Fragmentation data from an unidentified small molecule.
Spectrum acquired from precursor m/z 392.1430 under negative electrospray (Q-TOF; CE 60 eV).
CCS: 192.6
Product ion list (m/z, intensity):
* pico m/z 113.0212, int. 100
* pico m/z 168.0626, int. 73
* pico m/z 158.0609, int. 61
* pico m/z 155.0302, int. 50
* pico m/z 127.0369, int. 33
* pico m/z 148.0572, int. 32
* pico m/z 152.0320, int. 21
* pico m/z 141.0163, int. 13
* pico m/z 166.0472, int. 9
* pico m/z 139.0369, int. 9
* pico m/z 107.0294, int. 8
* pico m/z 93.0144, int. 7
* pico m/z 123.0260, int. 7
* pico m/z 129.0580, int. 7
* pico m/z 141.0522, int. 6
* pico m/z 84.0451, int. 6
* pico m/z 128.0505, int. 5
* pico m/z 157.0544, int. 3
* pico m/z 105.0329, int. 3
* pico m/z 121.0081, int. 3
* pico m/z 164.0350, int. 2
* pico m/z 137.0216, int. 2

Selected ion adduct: [M+HCOO]-. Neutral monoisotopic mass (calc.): 347.1445. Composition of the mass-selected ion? C19H20F2N3O4-. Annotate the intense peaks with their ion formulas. 168.0626 C9H8F2N-, 166.0472 C9H6F2N-, 158.0609 C10H8NO-, 152.0320 C8H4F2N-, 148.0572 C9H7FN-, 141.0163 C7H3F2O-, 127.0369 C7H5F2-, 113.0212 C6H3F2-. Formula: C18H19F2N3O2. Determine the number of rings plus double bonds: 10. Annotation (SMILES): Cc1ccc(CNC(=O)N2CCOC(c3ccc(F)c(F)c3)C2)cn1.
